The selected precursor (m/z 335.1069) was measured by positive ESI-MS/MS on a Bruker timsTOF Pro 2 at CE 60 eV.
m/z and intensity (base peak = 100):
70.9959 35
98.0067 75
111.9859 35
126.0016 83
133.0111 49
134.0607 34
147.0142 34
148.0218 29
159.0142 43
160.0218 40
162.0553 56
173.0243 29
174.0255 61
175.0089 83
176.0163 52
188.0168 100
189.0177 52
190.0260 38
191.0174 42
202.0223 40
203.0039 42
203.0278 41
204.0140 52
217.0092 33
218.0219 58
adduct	[M+H]+
formula	C16H18N2O4S
smiles	c1cc2c(cc1OC)N(C(=O)c1scnc1COC)CC(C)O2
